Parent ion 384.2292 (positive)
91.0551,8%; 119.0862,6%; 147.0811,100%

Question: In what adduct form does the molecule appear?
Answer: [M+H]+
Question: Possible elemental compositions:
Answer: C13H31FN7O3P (+2.4 ppm), C22H29N3O3 (+2.7 ppm), C17H29F4N3O2 (+6.1 ppm); 46 CHNOPSFCl formulas within 10 ppm
Question: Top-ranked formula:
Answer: C22H29N3O3
Question: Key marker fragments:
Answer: 91.0551 = benzyl/tropylium
Question: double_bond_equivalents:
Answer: 10
Question: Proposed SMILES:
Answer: CCCc1ccc(C(=O)NC2(c3nc(C4CCCC4)no3)CCOCC2)cc1
Question: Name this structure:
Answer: N-[4-(3-cyclopentyl-1,2,4-oxadiazol-5-yl)oxan-4-yl]-4-propylbenzamide
Question: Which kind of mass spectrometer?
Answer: Bruker timsTOF Pro 2
Question: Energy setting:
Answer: 40 eV
Question: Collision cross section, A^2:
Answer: 200.1
